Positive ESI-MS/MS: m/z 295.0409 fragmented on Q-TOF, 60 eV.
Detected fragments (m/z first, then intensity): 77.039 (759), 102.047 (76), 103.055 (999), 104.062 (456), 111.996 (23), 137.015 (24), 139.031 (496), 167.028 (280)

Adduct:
[M+H]+
Exact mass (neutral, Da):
294.0327
State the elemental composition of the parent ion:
C14H13Cl2N2O+
Going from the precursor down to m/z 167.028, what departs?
C5H5ClN2
What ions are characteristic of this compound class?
77.039 = phenyl
Anyone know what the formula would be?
C14H12Cl2N2O
Identify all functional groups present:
amide, benzene ring, pyridine, aryl chloride
Structure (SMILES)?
n1cccc(Cl)c1NC(=O)c1cc(C)c(C)cc1Cl
Assigned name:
2-chloro-N-(3-chloropyridin-2-yl)-4,5-dimethylbenzamide
